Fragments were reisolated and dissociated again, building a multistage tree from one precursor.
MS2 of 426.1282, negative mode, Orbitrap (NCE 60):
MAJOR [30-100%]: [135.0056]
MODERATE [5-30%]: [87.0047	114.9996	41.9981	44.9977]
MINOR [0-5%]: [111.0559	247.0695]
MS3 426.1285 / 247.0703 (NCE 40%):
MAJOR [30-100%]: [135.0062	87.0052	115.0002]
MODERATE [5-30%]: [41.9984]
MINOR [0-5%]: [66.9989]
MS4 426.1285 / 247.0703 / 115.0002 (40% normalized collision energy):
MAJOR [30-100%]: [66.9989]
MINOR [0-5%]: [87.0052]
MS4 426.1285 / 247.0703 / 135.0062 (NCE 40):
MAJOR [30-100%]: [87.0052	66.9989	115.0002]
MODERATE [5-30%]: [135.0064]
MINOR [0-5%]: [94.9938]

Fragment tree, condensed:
C19H19F3N3O5-, minus C9H9NO3 gives C10H10F3N2O2-, minus C5H9FN2O gives C5HF2O-
C19H19F3N3O5-, minus C9H9NO3 gives C10H10F3N2O2-, minus C5H8N2O gives C5H2F3O-
Question: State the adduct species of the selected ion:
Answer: [M+HCOO]-
Question: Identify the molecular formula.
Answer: C18H18F3N3O3
Question: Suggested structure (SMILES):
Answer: Cc1ccc(NC(=O)N2CCN(C(=O)c3ccoc3C(F)(F)F)CC2)cc1
